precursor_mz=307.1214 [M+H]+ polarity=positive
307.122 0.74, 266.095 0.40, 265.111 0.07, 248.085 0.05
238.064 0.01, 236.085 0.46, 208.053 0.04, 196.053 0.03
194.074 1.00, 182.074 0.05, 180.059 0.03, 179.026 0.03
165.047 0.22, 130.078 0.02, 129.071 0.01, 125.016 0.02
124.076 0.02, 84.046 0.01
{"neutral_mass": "306.1135", "formula": "C16H19ClN2O2", "smiles": "CC(=O)N1CC(C(=O)N2CCCC2c2ccccc2Cl)C1", "instrument": "Bruker timsTOF Pro 2", "collision_energy": "20 eV", "ccs": "173.8"}
